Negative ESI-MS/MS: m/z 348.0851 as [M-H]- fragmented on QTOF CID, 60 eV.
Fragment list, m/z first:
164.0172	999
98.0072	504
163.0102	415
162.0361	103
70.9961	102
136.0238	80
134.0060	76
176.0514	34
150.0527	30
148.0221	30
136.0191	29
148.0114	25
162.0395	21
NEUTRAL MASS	349.0919
CANDIDATE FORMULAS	C12H16FN3O8 (+0.7 ppm), C16H19N3O2S2 (+1.5 ppm), C16H14ClF2N5 (+5.1 ppm), C8H18ClF2N7O2S (+7.0 ppm); 95 CHNOPSFCl formulas within 10 ppm
FORMULA	C16H19N3O2S2
PRECURSOR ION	C16H18N3O2S2-
RDBE	9
GROUPS	urea; benzene ring; morpholine; thiazole
SMILES	Cc1csc(Sc2ccc(NC(=O)N3CCOCC3)c(C)c2)n1
